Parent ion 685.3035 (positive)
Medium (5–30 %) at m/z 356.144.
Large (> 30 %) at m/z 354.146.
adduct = [2M+Na]+
neutral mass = 331.1566
formula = C14H25N3O4S
rdbe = 4
instrument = Bruker timsTOF Pro 2
collision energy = 20 eV
ccs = 249.6
